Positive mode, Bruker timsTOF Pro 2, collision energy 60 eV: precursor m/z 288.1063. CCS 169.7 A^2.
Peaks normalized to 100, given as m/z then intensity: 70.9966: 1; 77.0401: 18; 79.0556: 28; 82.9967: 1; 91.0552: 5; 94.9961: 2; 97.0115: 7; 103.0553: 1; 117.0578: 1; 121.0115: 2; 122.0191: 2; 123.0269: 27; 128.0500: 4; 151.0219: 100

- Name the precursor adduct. [M+H]+
- Mass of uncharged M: 287.0980
- Which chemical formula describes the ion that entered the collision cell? C16H18NO2S+
- Dominant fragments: 151.0219 C8H7OS+, 123.0269 C7H7S+, 97.0115 C5H5S+, 79.0556 C6H7+, 77.0401 C6H5+
- What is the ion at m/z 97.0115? C5H5S+
- Single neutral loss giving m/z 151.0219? C8H11NO
- Signature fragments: 91.0552 = benzyl/tropylium; 77.0401 = phenyl
- Which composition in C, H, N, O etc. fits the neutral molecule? C16H17NO2S
- Calculate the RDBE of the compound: 9
- Please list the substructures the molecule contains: amide; alcohol; benzene ring; thiophene
- Output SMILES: O=C(Nc1cccc(CCO)c1)c1cc2c(s1)CCC2
- Which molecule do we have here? N-[3-(2-hydroxyethyl)phenyl]-4H,5H,6H-cyclopenta[b]thiophene-2-carboxamide
